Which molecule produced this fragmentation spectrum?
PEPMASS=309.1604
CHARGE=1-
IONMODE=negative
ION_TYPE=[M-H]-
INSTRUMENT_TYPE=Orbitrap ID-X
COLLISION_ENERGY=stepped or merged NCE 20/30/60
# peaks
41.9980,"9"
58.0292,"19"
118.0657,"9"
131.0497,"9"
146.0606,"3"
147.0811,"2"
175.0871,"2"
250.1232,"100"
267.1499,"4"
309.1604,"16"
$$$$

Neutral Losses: C2H2O (ketene) to 267.1499
Formula: C19H22N2O2
Smiles: CC(=O)NC(Cc1ccccc1)C(=O)NC(C)c1ccccc1
